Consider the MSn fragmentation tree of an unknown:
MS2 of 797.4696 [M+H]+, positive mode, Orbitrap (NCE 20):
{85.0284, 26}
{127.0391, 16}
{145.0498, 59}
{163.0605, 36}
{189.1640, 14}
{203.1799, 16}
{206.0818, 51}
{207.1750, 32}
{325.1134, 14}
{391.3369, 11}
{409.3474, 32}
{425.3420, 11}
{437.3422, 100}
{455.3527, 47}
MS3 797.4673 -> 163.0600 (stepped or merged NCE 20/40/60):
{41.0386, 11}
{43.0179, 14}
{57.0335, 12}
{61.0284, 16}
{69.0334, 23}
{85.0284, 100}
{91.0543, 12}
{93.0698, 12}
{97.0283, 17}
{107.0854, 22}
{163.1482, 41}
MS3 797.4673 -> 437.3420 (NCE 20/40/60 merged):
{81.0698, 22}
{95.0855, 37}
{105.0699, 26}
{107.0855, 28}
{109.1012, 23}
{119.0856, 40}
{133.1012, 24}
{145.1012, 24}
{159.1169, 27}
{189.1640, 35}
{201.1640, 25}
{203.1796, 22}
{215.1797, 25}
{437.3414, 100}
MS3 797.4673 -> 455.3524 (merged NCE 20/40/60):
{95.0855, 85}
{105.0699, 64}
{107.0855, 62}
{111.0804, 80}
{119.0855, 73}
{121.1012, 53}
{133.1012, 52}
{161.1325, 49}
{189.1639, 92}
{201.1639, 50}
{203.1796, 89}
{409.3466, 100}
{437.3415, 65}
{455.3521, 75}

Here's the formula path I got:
C42H69O14+ -(C36H58O9)-> C6H11O5+
C42H69O14+ -(C12H24O12)-> C30H45O2+
C42H69O14+ -(C12H22O11)-> C30H47O3+
1. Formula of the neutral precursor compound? C42H68O14
2. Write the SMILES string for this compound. CC1(C)CCC2(C(=O)O)CCC3(C)C(=CCC4C5(C)CCC(OC6OC(CO)C(O)C(O)C6OC6OC(CO)C(O)C(O)C6O)C(C)(CO)C5CCC43C)C2C1
3. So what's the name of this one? (3beta,5xi,9xi)-3-{[2-O-(beta-D-Glucopyranosyl)-beta-D-glucopyranosyl]oxy}-23-hydroxyolean-12-en-28-oic acid
4. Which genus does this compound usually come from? Hedera
